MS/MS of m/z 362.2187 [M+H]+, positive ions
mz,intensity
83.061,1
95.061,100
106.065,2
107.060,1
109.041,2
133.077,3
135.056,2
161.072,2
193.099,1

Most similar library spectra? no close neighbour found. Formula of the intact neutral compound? C18H27N5O3. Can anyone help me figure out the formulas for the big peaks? 95.061 C5H7N2+. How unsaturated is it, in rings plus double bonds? 8. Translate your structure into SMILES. CC1Cc2c(nn(CCOC)c2C(=O)N(C)Cc2cncn2C)C(C)O1. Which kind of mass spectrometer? Bruker timsTOF Pro 2. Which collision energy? 60 eV. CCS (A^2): 192.2.
